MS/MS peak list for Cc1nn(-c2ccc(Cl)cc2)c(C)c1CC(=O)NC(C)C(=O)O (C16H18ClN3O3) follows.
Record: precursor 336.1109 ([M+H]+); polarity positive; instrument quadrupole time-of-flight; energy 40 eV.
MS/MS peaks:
143.074:3 178.043:9 219.069:100 247.064:5 264.091:2 265.075:6 290.106:8 336.112:4
CCS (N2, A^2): 183.9
